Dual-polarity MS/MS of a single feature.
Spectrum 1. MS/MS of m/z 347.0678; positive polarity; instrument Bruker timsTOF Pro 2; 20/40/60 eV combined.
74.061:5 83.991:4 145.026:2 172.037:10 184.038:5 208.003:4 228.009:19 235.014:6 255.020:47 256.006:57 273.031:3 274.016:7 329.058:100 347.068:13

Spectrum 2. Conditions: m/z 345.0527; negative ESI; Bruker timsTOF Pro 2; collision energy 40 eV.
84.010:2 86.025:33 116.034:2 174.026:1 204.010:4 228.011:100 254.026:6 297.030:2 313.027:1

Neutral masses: 346.0605 from 347.0678 as [M+H]+; 346.0600 from 345.0527 as [M-H]-.
- Neutral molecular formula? C14H13F3N2O3S
- Which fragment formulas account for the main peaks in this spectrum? from the [M-H]- precursor, 86.025 C3H4NO2-
- Inferred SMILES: O=C(NC(CO)CO)c1csc(-c2cccc(C(F)(F)F)c2)n1
